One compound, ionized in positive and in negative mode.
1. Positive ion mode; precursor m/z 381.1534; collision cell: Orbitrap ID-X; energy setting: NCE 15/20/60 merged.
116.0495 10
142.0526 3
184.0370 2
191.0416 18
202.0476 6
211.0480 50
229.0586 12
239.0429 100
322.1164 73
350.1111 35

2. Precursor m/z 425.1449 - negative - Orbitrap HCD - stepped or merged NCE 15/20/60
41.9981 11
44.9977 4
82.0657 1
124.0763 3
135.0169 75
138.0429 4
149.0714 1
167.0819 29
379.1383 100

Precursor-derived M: 380.1461 from 381.1534 as [M+H]+; 380.1467 from 425.1449 as [M+HCOO]-.
{"formula": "C18H19F3N4O2", "fragments": "from the [M+HCOO]- precursor, 379.1383 C18H18F3N4O2-, 167.0819 C8H11N2O2-, 138.0429 C6H6N2O2-, 135.0169 C4H2F3N2-, 41.9981 CNO-", "smiles": "c1(-n2nccc2C(F)(F)F)cccc(C(=O)NC2(C(=O)NC)CCCC2)c1"}
